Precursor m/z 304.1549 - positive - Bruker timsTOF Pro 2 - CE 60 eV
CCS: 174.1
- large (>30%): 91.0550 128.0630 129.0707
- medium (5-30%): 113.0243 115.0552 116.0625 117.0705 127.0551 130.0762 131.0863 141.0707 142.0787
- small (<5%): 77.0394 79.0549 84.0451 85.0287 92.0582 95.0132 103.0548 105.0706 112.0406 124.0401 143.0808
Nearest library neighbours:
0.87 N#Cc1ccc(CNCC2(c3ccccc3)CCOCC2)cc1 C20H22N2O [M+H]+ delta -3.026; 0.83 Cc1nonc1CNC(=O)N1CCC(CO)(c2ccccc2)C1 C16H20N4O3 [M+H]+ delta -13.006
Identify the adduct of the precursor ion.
[M+H]+
Which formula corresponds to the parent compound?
C17H21NO4
What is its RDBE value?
8
Tentative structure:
C1(C(=O)O)CC1C(=O)NCC1(c2ccccc2)CCOCC1
